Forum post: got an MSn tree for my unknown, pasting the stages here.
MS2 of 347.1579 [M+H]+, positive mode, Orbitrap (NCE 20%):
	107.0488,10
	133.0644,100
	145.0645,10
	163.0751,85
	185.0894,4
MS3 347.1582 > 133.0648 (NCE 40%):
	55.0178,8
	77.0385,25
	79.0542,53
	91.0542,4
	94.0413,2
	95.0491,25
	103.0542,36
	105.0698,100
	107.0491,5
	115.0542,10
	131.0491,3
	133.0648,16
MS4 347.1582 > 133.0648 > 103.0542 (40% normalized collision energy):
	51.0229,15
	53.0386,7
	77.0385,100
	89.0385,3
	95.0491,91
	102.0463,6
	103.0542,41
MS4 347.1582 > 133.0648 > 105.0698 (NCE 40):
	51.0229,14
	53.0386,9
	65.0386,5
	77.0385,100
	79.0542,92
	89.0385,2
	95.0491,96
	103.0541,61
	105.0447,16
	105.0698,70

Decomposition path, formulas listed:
C16H22F3N2O3+ -(C7H13F3N2O2)-> C9H9O+ -(CH2O)-> C8H7+
C16H22F3N2O3+ -(C7H13F3N2O2)-> C9H9O+ -(CO)-> C8H9+
- Formula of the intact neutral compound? C16H21F3N2O3
- Structural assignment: CC(C)C(NC(=O)NC1c2ccccc2OCC1CO)C(F)(F)F
